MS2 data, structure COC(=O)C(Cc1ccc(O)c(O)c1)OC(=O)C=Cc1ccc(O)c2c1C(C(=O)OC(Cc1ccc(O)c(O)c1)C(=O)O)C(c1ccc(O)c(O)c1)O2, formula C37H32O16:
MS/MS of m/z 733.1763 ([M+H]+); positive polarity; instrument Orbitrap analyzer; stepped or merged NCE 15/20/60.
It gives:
107.0489 210
135.0439 399
153.0545 962
195.0653 999
221.0602 205
249.0552 289
267.0662 124
277.0505 202
295.0609 487
323.0555 747
507.1289 115
535.1239 395
